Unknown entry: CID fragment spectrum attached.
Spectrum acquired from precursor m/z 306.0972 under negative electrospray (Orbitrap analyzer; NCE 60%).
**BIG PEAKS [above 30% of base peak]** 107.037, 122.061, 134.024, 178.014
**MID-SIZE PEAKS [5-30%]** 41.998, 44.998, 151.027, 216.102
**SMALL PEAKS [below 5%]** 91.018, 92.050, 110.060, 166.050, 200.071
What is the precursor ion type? [M+HCOO]-
Chemical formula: C14H15NO4
Which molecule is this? 4-(cyclopent-3-ene-1-amido)-2-methoxybenzoic acid
Which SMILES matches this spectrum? COc1cc(NC(=O)C2CC=CC2)ccc1C(=O)O
